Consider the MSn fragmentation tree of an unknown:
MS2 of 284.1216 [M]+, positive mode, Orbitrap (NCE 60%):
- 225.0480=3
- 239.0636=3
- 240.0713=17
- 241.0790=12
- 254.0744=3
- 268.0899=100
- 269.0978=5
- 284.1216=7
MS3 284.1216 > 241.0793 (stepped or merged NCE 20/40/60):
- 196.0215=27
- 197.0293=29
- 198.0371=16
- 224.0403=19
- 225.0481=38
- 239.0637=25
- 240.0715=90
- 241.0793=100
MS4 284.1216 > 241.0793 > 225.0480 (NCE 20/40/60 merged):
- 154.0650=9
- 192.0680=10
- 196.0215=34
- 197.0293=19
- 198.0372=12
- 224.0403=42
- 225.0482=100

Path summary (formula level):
C16H18N3S+ -(C2H5N)-> C14H13N2S+ -(CH4)-> C13H9N2S+
formula	C16H18N3S+
class	Organoheterocyclic compounds > Benzothiazines
smiles	C[N+](C)=c1ccc2nc3ccc(N(C)C)cc3sc-2c1
